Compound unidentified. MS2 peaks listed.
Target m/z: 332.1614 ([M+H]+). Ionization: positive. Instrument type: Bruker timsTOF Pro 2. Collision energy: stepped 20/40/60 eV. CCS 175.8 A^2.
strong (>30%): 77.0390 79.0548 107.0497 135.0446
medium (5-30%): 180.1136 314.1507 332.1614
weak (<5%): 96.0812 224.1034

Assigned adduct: [M+H]+. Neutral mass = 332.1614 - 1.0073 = 331.1541 Da.
44 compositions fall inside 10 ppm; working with C17H21N3O4 (+2.8 ppm; RDBE 9).
Sub-formulas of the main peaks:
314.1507 C17H20N3O3+, loss of water (H2O)
180.1136 C9H14N3O+, loss of C8H8O3
135.0446 C8H7O2+, loss of C9H15N3O2
107.0497 C7H7O+, loss of C10H15N3O3
96.0812 C6H10N+, loss of C11H12N2O4
79.0548 C6H7+, loss of C11H15N3O4
77.0390 C6H5+, loss of C11H17N3O4
Substructures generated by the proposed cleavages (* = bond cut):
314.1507 *C1(Cc2nc(C)no2)CCCN(C(=O)c2ccoc2C2CC2)C1
180.1136 *N1CCCC(*)(Cc2nc(C)no2)C1
135.0446 *C(=O)c1ccoc1C1CC1
107.0497 *c1ccoc1C1CC1
Note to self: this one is Cc1noc(CC2(O)CCCN(C(=O)c3ccoc3C3CC3)C2)n1, C17H21N3O4.
